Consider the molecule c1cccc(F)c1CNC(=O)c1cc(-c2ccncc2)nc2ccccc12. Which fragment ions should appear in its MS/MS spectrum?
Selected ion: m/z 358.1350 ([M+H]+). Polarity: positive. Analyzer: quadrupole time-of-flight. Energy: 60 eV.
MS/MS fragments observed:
109.045 36 / 128.050 44 / 152.062 48 / 178.065 55 / 179.073 142 / 180.080 94 / 194.085 79 / 205.077 1000 / 206.084 1000 / 232.087 413 / 248.082 91 / 250.098 60 / 358.135 29
CCS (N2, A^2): 194.7
